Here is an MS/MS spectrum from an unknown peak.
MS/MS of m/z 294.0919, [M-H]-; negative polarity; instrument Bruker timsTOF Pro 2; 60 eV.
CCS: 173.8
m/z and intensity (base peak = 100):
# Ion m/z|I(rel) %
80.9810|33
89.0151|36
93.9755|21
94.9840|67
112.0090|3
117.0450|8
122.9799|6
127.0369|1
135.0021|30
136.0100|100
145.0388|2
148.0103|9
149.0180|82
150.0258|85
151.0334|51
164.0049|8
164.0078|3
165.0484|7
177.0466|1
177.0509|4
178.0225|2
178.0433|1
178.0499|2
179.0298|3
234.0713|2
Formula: C13H17N3O3S
Smiles: Cc1nn(C)c2sc(C(=O)N(CC(=O)O)C(C)C)cc12
Name: 2-(1-{1,3-dimethyl-1H-thieno[2,3-c]pyrazol-5-yl}-N-(propan-2-yl)formamido)acetic acid
